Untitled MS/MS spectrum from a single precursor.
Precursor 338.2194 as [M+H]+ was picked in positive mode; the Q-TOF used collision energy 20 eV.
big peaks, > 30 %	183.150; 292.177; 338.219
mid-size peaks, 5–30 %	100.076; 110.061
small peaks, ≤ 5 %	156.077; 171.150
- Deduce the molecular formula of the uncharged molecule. C16H27N5O3
- Propose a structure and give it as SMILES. CCOC(=O)c1ncn(C2CCN(C(=O)N(CC)CC)CC2)c1N
